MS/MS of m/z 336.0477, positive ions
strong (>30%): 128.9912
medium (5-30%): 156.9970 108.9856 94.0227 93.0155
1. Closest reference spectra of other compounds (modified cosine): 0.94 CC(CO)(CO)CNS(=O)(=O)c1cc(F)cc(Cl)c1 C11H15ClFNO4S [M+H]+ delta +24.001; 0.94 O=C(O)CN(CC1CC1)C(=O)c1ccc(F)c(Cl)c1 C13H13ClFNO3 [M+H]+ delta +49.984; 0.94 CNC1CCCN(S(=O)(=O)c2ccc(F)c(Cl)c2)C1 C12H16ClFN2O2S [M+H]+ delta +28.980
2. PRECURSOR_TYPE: [M+H]+
3. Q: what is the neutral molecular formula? C13H15ClFNO4S
4. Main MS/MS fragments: 128.9912 C6H3ClF+, 94.0227 C6H3F+
5. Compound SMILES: O=C(O)CC1CCCCN1S(=O)(=O)c1cc(F)cc(Cl)c1
6. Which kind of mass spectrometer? Bruker timsTOF Pro 2
7. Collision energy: 60 eV
